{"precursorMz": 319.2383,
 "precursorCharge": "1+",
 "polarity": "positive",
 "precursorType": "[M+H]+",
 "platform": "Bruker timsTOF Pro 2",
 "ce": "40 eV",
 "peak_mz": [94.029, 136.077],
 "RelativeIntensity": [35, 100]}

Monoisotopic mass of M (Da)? 318.2307. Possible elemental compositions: C19H30N2O2 (+0.9 ppm), C18H35ClO2 (-4.8 ppm), C12H27FN8O (+5.8 ppm), C17H29F3N2 (+8.6 ppm); 10 CHNOPSFCl formulas within 10 ppm. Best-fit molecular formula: C19H30N2O2. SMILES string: CC(C)n1cccc1C(=O)N1CCCC1C1CCCCC1(C)O.
